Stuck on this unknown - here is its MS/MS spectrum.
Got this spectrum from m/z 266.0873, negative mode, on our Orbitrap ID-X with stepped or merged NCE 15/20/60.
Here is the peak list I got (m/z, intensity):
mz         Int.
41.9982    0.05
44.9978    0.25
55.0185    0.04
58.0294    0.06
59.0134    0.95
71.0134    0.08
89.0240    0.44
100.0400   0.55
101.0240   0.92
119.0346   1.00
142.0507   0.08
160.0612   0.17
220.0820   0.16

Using [M+HCOO]-, the arithmetic 266.0873 - 44.9982 gives 221.0891 Da for M.
My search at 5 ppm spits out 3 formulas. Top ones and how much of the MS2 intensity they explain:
C7H10F3N5 +1.2 ppm, 41%
C9H16FNO2S +2.3 ppm, 97%
C8H15NO6 -3.8 ppm, 100%
Fragments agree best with C8H15NO6, which has 2 rings plus double bonds and a -3.8 ppm error.
Assign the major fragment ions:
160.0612 C6H10NO4-, loss of C3H6O4
119.0346 C4H7O4-, loss of C5H9NO4
101.0240 C4H5O3-, loss of C5H11NO5
100.0400 C4H6NO2-, loss of C5H10O6
89.0240 C3H5O3-, loss of C6H11NO5
59.0134 C2H3O2-, loss of C7H13NO6; acetate or sugar cross-ring ion
44.9978 CHO2-, loss of C8H15NO6
Each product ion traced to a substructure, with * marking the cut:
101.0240 *C(O)C(O)C(*)CO
Structure: CC(=O)NC1C(O)OC(CO)C(O)C1O (C8H15NO6).
Biosynthetic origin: Carbohydrates; Aminosugars and aminoglycosides; Aminosugars
Reported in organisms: Homo sapiens, Escherichia coli and 1 more
